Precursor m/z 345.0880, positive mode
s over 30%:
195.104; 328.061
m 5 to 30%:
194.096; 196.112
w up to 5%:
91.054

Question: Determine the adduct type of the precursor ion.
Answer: [M+H]+
Question: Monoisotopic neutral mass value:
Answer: 344.0806
Question: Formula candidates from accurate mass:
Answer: C15H15F3N2O2S (+0.3 ppm), C14H17ClF4O3 (+1.4 ppm), C14H14F2N2O6 (-3.7 ppm), C10H10F6N6O (-3.8 ppm); 58 CHNOPSFCl formulas within 5 ppm
Question: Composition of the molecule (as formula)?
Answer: C15H15F3N2O2S
Question: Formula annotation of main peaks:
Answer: 328.061 C15H13F3NO2S+, 196.112 C14H14N+, 195.104 C14H13N+, 194.096 C14H12N+
Question: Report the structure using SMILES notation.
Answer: NC(c1ccccc1)C(NS(=O)(=O)C(F)(F)F)c1ccccc1
Question: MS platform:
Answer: Orbitrap ID-X
Question: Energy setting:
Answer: NCE 20
